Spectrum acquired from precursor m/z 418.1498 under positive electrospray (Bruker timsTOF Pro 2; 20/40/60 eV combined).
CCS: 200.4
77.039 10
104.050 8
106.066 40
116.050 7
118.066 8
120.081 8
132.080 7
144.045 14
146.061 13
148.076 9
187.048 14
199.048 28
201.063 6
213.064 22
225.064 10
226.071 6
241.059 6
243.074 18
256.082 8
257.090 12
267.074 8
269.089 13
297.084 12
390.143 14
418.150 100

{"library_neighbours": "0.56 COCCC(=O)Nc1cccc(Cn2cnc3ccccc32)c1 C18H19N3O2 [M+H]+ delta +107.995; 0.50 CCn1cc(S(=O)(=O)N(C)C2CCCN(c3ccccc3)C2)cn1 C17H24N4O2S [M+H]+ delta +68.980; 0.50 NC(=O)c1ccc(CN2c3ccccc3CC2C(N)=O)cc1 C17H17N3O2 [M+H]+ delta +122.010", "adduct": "[M+H]+", "candidate_formulas": "C20H18F3N5O2 (+3.0 ppm), C16H25FN5O3PS (+6.1 ppm), C18H26F2N3O2PS (-6.3 ppm), C14H30Cl2N5O3P (-9.1 ppm); 156 CHNOPSFCl formulas within 10 ppm", "formula": "C20H18F3N5O2", "precursor_ion": "C20H19F3N5O2+", "fragments": "257.090 C12H12F3N2O+; 243.074 C11H10F3N2O+; 213.064 C10H8F3N2+; 199.048 C9H6F3N2+; 187.048 C8H6F3N2+", "smiles": "O=C(Nc1cc(C(F)(F)F)ccc1N1CCOCC1)c1cn(-c2ccccc2)nn1"}
